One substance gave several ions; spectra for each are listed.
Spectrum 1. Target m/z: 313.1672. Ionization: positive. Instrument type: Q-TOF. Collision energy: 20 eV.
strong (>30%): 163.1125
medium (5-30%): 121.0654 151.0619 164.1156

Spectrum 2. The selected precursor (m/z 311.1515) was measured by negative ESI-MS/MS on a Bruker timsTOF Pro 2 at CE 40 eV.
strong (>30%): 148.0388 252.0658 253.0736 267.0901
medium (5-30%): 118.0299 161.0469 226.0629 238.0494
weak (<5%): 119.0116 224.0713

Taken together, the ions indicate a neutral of 312.1599 from 313.1672 as [M+H]+; 312.1588 from 311.1515 as [M-H]-.
Q: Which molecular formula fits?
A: C17H20N4O2
Q: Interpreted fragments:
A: from the [M+H]+ precursor, 163.1125 C11H15O+, 151.0619 C6H7N4O+, 121.0654 C8H9O+
Q: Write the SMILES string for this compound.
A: COc1ccc(C(Nc2ncnc3onc(C)c23)C(C)C)cc1
